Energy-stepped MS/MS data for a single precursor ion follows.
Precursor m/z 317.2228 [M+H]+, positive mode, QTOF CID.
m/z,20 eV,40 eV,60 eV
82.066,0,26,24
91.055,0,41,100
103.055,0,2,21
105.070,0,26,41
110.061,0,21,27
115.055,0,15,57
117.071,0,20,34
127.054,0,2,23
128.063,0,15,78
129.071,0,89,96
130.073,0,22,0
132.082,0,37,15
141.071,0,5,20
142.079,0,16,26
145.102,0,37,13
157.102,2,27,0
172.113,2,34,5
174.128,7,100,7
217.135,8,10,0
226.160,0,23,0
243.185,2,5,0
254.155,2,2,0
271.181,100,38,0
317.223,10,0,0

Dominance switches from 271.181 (C17H23N2O+) to 91.055 (C7H7+) across the collision energy range.
Major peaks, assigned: 271.181 C17H23N2O+, 226.160 C16H20N+, 174.128 C12H16N+, 172.113 C12H14N+, 157.102 C12H13+, 145.102 C11H13+, 142.079 C11H10+, 141.071 C11H9+
Which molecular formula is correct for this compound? C19H28N2O2
Candidate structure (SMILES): CCOC(C(=O)N1CCC(CN)(c2ccccc2)CC1)C1CC1
Assigned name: 1-[4-(aminomethyl)-4-phenylpiperidin-1-yl]-2-cyclopropyl-2-ethoxyethan-1-one
